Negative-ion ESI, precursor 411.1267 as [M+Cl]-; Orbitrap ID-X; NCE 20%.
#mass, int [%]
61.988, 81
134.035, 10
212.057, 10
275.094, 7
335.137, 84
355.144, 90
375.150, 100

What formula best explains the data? C16H18F2N8O
Fragment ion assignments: 375.150 C16H17F2N8O-; 355.144 C16H16FN8O-; 335.137 C16H15N8O-
Name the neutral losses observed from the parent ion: ClH (hydrogen chloride) to 375.150
What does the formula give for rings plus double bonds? 11
Deduced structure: O=C(Nc1cnn(Cc2nnc3n2CCCC3)c1)c1ccnn1CC(F)F
